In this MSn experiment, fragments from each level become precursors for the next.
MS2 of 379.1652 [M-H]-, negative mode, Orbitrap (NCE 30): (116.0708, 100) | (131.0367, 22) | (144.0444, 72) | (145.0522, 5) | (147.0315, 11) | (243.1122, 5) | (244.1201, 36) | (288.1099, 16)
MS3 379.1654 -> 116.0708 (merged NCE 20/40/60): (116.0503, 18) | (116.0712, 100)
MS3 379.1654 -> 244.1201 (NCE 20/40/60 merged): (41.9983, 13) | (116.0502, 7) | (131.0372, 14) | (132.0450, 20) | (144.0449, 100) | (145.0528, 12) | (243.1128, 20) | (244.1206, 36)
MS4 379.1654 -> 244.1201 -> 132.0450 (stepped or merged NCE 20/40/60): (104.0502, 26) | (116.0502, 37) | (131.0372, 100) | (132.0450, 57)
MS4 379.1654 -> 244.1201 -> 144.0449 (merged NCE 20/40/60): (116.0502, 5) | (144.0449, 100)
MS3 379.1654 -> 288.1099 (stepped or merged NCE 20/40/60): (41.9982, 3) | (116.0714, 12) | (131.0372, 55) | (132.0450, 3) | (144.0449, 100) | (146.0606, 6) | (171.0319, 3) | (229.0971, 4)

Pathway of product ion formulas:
C22H23N2O4- -(C17H13NO2)-> C5H10NO2-
C22H23N2O4- -(C8H7O2)-> C14H16N2O2- -(C6H10NO)-> C8H6NO-
C22H23N2O4- -(C8H7O2)-> C14H16N2O2- -(C5H10NO)-> C9H6NO-
C22H23N2O4- -(C7H7)-> C15H16N2O4-
FORMULA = C22H24N2O4
SMILES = c1ccc(COc2ccc3c(ccn3CC(=O)NC(C(=O)O)C(C)C)c2)cc1
